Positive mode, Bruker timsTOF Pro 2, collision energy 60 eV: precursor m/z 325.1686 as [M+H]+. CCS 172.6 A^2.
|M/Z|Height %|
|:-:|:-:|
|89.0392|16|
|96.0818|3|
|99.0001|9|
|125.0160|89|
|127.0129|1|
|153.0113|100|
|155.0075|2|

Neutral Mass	324.1605
Candidate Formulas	C17H25ClN2O2 (+2.7 ppm), C16H30Cl2O2 (-3.0 ppm), C7H20F4N8O2 (-9.9 ppm); 34 CHNOPSFCl formulas within 10 ppm
Formula	C17H25ClN2O2
Precursor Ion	C17H26ClN2O2+
Fragments	153.0113 C8H6ClO+; 125.0160 C7H6Cl+; 89.0392 C7H5+
Diagnostic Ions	125.0160 = chlorobenzyl
Groups	amide, alcohol, secondary amine, benzene ring, piperidine, aryl chloride
Smiles	Cc1ccc(C(=O)N2CCC(CO)(NC(C)C)CC2)c(Cl)c1
